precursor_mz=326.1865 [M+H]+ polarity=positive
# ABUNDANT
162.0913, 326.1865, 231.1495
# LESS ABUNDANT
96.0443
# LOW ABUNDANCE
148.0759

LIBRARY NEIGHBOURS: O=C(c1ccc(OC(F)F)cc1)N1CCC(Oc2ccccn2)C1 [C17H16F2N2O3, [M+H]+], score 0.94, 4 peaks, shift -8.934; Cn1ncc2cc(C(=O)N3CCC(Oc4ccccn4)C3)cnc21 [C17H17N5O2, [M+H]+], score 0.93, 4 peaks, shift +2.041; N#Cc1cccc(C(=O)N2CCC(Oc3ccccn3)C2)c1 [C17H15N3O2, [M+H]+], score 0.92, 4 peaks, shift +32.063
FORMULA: C19H23N3O2
PRECURSOR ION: C19H24N3O2+
RDBE: 10
SMILES: N1(C(=O)c2ccc(C(C)C)nc2C)CCC(Oc2ccccn2)C1
INSTRUMENT: Orbitrap ID-X
COLLISION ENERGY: NCE 20%
